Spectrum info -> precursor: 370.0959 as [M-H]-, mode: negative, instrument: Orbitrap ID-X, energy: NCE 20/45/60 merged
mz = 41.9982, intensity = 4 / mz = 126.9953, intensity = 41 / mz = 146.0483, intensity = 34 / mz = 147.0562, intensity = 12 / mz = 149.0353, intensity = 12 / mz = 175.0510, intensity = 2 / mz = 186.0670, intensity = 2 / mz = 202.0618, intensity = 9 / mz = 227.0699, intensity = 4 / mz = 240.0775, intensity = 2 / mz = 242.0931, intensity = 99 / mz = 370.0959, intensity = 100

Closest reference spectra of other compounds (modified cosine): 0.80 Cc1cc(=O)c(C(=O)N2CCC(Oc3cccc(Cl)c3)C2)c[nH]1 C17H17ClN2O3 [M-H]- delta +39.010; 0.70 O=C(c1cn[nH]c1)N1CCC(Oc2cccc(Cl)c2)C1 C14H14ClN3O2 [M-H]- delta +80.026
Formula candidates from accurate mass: C11H19ClF5N3O3 (-0.9 ppm), C19H18ClN3O3 (-1.3 ppm), C18H10FN9 (-3.1 ppm), C20H13N5O3 (+3.6 ppm); 56 CHNOPSFCl formulas within 5 ppm
Based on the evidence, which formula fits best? C19H18ClN3O3
Peak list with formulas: 242.0931 C13H12N3O2-; 147.0562 C8H7N2O-; 126.9953 C6H4ClO-
Which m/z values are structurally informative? 41.9982 = cyanate
Annotated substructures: amide, benzene ring, pyrrolidine, imidazole, aryl chloride
Canonical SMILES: c1(C(=O)N2CCC(Oc3ccccc3Cl)C2)ccc2c(c1)[nH]c(=O)n2C
